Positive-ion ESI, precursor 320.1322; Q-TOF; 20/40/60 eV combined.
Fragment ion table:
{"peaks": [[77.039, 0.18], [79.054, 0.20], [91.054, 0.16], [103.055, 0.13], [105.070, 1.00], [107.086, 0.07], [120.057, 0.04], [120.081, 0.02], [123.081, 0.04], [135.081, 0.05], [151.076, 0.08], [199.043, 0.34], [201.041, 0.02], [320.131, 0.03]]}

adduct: [M+H]+
formula: C17H21NO3S
smiles: COc1cc(C)c(C)cc1S(=O)(=O)NCCc1ccccc1
